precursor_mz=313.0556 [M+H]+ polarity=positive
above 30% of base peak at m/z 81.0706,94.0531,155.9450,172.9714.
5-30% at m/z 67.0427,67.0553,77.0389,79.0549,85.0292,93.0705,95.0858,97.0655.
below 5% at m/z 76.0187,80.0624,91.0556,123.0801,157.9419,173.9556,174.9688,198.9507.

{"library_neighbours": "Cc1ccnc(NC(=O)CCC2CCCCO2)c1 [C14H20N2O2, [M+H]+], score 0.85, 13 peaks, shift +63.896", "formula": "C13H17BrN2O2", "precursor_ion": "C13H18BrN2O2+", "smiles": "C(=O)(CCC1CCCCO1)Nc1ccc(Br)cn1", "instrument": "Bruker timsTOF Pro 2", "collision_energy": "60 eV", "ccs": "162.9"}
